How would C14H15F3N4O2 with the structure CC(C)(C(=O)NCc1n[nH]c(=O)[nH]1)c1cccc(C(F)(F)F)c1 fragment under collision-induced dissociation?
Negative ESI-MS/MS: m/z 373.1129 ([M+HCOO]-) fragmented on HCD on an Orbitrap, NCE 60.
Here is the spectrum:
	41.9981;100%
	139.0256;79%
	96.0198;51%
	68.0137;37%
	187.0733;19%
	161.0214;14%
	40.0188;10%
	171.0422;8%
	167.0673;6%
	44.9977;3%
	149.0402;3%
